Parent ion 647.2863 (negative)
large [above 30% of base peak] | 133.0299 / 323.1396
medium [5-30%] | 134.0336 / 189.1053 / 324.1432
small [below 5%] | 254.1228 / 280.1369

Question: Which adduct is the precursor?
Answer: [2M-H]-
Question: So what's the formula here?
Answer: C19H20N2O3
Question: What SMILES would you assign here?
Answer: Cc1ccccc1C1C(=O)NCCN1C(=O)Cc1cccc(O)c1
Question: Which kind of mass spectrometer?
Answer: Bruker timsTOF Pro 2
Question: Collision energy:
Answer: 40 eV
Question: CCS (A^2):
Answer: 246.5
